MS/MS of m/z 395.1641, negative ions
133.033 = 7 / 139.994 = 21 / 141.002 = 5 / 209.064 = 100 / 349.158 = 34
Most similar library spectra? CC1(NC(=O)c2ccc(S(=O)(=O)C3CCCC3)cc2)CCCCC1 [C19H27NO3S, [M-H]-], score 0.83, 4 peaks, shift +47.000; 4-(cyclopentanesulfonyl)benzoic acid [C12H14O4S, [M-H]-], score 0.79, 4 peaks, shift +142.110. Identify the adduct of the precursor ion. [M+HCOO]-. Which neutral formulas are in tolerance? C19H19FN6 (+1.1 ppm), C18H26N2O3S (-1.5 ppm), C12H25F3N2O6 (-1.6 ppm), C14H27F4O3P (+7.1 ppm); 56 CHNOPSFCl formulas within 10 ppm. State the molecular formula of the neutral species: C18H26N2O3S. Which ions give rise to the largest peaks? 349.158 C18H25N2O3S-; 209.064 C11H13O2S-; 141.002 C6H5O2S-; 139.994 C6H4O2S-; 133.033 C5H9O2S-. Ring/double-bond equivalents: 7. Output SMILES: O=C(NCCC1CCNC1)c1ccc(S(=O)(=O)C2CCCC2)cc1. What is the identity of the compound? 4-(cyclopentanesulfonyl)-N-[2-(pyrrolidin-3-yl)ethyl]benzamide. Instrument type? Bruker timsTOF Pro 2. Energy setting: 40 eV. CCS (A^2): 200.1.
